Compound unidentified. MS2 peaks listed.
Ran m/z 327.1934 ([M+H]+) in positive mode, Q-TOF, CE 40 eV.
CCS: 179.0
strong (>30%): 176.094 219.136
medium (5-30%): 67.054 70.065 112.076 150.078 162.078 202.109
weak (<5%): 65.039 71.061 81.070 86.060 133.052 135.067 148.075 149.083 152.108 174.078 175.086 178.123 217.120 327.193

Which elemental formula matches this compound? C17H22N6O. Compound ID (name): 2-(cyclopent-2-en-1-yl)-1-(4-{1-methyl-1H-pyrazolo[3,4-d]pyrimidin-4-yl}piperazin-1-yl)ethan-1-one. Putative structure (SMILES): Cn1ncc2c(N3CCN(C(=O)CC4C=CCC4)CC3)ncnc21.
